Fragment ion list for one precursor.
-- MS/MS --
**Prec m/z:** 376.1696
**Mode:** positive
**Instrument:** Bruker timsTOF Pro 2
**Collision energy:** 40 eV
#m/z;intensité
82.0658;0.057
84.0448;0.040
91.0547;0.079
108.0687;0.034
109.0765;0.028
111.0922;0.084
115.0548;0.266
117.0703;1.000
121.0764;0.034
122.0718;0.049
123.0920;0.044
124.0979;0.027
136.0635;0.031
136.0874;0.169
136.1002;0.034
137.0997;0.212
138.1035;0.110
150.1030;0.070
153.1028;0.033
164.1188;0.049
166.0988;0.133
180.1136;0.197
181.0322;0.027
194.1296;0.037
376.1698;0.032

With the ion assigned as [M+H]+, the free molecule has mass 376.1696 - 1.0073 = 375.1623.
83 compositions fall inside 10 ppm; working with C19H25N3O3S (+1.8 ppm; RDBE 9).
So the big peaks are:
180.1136 C9H14N3O+, loss of C10H12O2S
166.0988 C8H12N3O+, loss of C11H14O2S
138.1035 C7H12N3+, loss of C12H14O3S
136.0874 C7H10N3+, loss of C12H16O3S
117.0703 C9H9+, loss of C10H17N3O3S
115.0548 C9H7+, loss of C10H19N3O3S
111.0922 C6H11N2+, loss of C13H15NO3S
Suggested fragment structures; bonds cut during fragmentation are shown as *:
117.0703 *C1CC1c1ccccc1
115.0548 *C1CC1c1ccccc1
111.0922 *c1c(C)nn(C)c1C
All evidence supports C19H25N3O3S with the connectivity Cc1nn(C)c(C)c1C1COCCN1S(=O)(=O)C1CC1c1ccccc1.
